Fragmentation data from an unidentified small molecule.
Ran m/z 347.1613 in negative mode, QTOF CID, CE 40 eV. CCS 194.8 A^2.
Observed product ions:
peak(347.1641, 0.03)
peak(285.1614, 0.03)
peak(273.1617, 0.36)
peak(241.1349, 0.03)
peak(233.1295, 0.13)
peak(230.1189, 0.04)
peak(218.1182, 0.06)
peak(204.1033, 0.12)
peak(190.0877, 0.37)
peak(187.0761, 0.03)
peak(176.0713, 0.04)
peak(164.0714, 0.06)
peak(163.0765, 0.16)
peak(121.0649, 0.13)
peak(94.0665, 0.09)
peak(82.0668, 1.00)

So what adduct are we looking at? [M-H]-. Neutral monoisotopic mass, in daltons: 348.1685. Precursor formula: C18H23N2O5-. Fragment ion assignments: 273.1617 C16H21N2O2-, 190.0877 C11H12NO2-, 163.0765 C10H11O2-, 121.0649 C8H9O-, 82.0668 C5H8N-. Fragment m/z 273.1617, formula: C16H21N2O2-. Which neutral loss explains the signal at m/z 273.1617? C2H2O3. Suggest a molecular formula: C18H24N2O5. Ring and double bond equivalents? 8. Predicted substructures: carboxylic acid; amide; methoxy; tertiary amine; benzene ring; piperazine. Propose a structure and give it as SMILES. C(=O)(c1ccc(COC)cc1)N1CCN(C2(C(=O)O)CCOC2)CC1. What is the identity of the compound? 3-{4-[4-(methoxymethyl)benzoyl]piperazin-1-yl}oxolane-3-carboxylic acid.
